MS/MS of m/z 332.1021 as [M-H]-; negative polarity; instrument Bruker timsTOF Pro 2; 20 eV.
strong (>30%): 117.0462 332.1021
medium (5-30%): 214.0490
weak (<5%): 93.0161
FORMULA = C17H14F3N3O
PRECURSOR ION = C17H13F3N3O-
FRAGMENTS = 214.0490 C10H7F3NO-, 117.0462 C7H5N2-
RDBE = 11
SMILES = O=C(NC(Cn1cnc2ccccc21)c1ccc(F)cc1)C(F)F
